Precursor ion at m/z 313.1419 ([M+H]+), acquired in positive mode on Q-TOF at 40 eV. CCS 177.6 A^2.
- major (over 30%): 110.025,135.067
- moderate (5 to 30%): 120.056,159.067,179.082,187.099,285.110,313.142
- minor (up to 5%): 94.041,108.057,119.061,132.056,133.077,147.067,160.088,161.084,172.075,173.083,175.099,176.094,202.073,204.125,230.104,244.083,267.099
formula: C15H16N6O2
groups: amide; aniline nitrogen; pyrrolidine; imidazole
smiles: Cc1ocnc1C(=O)N1CCC(Nc2ccc3nccn3n2)C1
